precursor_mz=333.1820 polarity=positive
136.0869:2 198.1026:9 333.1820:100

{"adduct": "[M+H]+", "neutral_mass": "332.1749", "candidate_formulas": "C19H20N6 (-0.7 ppm), C11H24N8O2S (+1.3 ppm), C16H21FN6O (-4.1 ppm), C18H24F4O (-4.8 ppm), C8H23ClF2N10 (-5.0 ppm); 18 CHNOPSFCl formulas within 5 ppm", "formula": "C19H20N6", "fragments": "198.1026 C12H12N3+", "smiles": "Cc1ccnc(N2CCN(c3ccc(-c4ccccc4)nn3)CC2)n1", "instrument": "Orbitrap ID-X", "collision_energy": "NCE 20%"}
